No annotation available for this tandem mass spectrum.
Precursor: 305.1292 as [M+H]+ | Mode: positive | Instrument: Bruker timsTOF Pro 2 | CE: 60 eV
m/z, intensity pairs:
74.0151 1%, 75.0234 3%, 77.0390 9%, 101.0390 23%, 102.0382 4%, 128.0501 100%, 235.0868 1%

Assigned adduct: [M+H]+. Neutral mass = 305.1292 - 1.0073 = 304.1219 Da.
Formula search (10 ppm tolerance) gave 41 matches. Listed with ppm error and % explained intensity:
C12H16N8S +0.2 ppm, 100%
C19H16N2O2 +2.5 ppm, 97%
C9H17FN8OS -3.6 ppm, 100%
Candidates C19H16N2O2 and C12H16N8S share identical fragment coverage; final call C19H16N2O2 (+2.5 ppm, RDBE 13).
Given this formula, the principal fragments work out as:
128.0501 C9H6N+, loss of C10H11NO2
77.0390 C6H5+, loss of C13H12N2O2; phenyl
75.0234 C6H3+, loss of C13H14N2O2
Structural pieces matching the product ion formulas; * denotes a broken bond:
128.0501 *c1nccc2ccccc12
77.0390 *c1cccc(*)c1
75.0234 *c1cccc(*)c1
Pretty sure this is O=C(Nc1cccc(OCC=C)c1)c1nccc2ccccc12 - formula checks out as C19H16N2O2.
